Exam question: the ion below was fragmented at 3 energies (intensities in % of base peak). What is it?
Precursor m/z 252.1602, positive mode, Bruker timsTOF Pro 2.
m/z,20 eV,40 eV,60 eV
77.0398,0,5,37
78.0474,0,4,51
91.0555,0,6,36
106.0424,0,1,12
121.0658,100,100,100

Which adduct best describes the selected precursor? [M+H]+
Fragment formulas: 121.0658 C8H9O+; 106.0424 C7H6O+; 91.0555 C7H7+; 78.0474 C6H6+; 77.0398 C6H5+
Elemental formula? C14H21NO3
Candidate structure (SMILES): COc1ccc(CNCC2(O)CCOCC2)cc1
